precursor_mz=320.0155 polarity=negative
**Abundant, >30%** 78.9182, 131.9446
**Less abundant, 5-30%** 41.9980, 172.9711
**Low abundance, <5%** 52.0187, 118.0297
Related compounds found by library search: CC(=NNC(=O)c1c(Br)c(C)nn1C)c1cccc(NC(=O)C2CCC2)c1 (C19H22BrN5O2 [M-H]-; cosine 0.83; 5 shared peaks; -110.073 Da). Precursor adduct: [M-H]-. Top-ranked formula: C12H12BrN5O. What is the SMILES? Cc1nn(C)c(C(=O)NN=Cc2cccnc2)c1Br. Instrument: Orbitrap ID-X. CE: 60% (normalized).
